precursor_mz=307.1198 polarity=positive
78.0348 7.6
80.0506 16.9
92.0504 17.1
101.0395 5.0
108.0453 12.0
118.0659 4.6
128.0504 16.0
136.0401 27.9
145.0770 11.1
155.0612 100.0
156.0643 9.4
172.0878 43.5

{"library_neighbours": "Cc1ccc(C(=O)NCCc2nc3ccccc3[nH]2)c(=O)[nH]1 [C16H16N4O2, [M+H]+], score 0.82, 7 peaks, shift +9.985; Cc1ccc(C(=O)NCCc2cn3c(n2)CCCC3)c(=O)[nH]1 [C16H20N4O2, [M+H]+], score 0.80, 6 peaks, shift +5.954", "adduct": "[M+H]+", "formula": "C17H14N4O2", "fragments": "172.0878 C10H10N3+; 155.0612 C10H7N2+; 136.0401 C7H6NO2+", "rdbe": "13", "smiles": "Cc1cc(=O)c(C(=O)Nc2ccc(-c3ccccn3)cn2)c[nH]1", "instrument": "Bruker timsTOF Pro 2", "collision_energy": "60 eV", "ccs": "170.8"}
